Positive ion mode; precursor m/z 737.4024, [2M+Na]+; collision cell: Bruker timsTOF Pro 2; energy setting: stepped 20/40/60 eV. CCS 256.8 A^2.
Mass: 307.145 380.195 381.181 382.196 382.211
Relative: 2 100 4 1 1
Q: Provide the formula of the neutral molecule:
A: C20H27N3O3
